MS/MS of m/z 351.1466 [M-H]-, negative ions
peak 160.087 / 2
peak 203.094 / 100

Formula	C19H20N4O3
Smiles	CC(C)n1ncc2cc(C(=O)NCC(C(=O)O)c3ccccc3)cnc21
Instrument	Bruker timsTOF Pro 2
Collision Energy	stepped 20/40/60 eV
Ccs	194.8
